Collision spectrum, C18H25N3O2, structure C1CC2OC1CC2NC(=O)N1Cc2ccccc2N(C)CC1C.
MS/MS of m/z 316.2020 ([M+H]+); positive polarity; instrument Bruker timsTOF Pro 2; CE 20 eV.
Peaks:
**Major (over 30%)** 177.139 [C11H17N2+]
**Moderate (5 to 30%)** 160.113 [C11H14N+]
**Minor (up to 5%)** 203.118 [C12H15N2O+] 316.204 [C18H26N3O2+]
